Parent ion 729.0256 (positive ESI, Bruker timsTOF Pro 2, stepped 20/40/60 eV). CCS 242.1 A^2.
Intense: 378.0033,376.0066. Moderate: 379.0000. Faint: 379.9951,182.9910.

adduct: [2M+Na]+
formula: C13H12ClN5OS2
rdbe: 10
groups: thioether; benzene ring; aryl chloride
smiles: c1(N(C)C)nnc(SCc2noc(-c3ccccc3Cl)n2)s1
